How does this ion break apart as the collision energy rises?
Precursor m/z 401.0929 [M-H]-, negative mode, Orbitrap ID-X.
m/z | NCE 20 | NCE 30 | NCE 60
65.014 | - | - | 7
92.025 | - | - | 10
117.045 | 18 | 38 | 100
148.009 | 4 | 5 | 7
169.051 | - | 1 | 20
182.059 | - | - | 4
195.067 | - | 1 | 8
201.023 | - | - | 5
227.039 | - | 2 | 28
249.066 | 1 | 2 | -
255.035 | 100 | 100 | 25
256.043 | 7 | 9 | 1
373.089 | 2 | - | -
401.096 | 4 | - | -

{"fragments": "255.035 C12H7N4OS-; 227.039 C11H7N4S-", "formula": "C19H14N8OS", "smiles": "n1c(CSc2nnnn2-c2ccccc2)cc(=O)n2[nH]c(-c3ccccc3)nc12"}
